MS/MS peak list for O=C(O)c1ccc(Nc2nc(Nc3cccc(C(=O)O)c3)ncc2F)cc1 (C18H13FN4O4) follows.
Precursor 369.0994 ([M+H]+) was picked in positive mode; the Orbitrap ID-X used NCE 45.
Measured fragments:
'161.0511': 24 | '176.0620': 110 | '207.0565': 23 | '259.0977': 38 = C16H11N4+ | '267.1040': 92 | '277.0887': 56 = C16H10FN4+ | '279.1042': 68 = C16H12FN4+ | '295.0992': 229 = C16H12FN4O+ | '303.0878': 52 = C17H11N4O2+ | '305.0834': 44 = C17H10FN4O+ | '308.0827': 20 = C17H11FN3O2+ | '323.0938': 999 = C17H12FN4O2+ | '351.0887': 456 = C18H12FN4O3+ | '369.0993': 169 = C18H14FN4O4+
